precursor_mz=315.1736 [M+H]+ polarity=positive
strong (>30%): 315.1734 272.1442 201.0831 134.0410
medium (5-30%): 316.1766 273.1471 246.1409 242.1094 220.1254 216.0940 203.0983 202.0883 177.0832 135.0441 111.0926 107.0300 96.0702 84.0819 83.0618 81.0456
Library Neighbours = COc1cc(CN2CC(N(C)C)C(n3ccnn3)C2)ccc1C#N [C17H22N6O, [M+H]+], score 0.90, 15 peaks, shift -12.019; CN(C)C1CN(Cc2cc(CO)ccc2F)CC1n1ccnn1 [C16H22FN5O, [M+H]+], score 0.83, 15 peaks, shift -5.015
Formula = C16H19FN6
Rdbe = 10
Smiles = CN(C)C1CN(Cc2ccc(C#N)cc2F)CC1n1ccnn1
Instrument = Bruker timsTOF Pro 2
Collision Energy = 20/40/60 eV combined
Ccs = 177.5
